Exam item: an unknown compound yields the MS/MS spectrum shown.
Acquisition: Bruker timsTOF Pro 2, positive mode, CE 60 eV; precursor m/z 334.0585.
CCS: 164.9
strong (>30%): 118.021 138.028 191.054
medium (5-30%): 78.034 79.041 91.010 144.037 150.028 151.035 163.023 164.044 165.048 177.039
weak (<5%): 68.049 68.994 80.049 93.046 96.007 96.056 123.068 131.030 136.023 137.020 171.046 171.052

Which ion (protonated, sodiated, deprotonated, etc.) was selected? [M+H]+
Q: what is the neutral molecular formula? C11H10F3N5O2S
Inferred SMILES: O=S(=O)(c1cccnc1)N1CCn2c(nnc2C(F)(F)F)C1
Which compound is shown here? 3-{[3-(trifluoromethyl)-5H,6H,7H,8H-[1,2,4]triazolo[4,3-a]pyrazin-7-yl]sulfonyl}pyridine
